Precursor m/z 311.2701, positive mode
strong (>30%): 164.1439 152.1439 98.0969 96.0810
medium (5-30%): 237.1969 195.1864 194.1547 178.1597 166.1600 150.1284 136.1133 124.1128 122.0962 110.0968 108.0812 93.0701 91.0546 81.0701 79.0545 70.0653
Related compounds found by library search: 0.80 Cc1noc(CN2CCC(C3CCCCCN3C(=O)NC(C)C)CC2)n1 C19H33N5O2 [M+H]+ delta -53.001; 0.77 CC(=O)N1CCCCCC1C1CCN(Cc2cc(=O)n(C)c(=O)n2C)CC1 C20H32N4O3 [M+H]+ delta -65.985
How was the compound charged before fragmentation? [M+H]+
Calc. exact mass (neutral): 310.2620
Give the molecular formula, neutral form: C18H34N2O2
Output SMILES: CC(=O)N1CCCCCC1C1CCN(CCC(C)(C)O)CC1
Instrument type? Bruker timsTOF Pro 2
CE: 60 eV
CCS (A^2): 175.9
